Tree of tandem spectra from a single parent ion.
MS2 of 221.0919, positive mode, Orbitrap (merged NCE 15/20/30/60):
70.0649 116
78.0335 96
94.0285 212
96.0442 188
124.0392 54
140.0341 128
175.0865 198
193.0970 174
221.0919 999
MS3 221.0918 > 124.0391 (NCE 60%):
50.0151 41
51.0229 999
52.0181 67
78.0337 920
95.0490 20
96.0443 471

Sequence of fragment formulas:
C11H13N2O3+ -(C5H7NO)-> C6H6NO2+
{"adduct": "[M+H]+", "formula": "C11H12N2O3", "smiles": "O=C(O)c1cccc(C(=O)N2CCCC2)n1", "name": "6-(pyrrolidine-1-carbonyl)pyridine-2-carboxylic acid"}
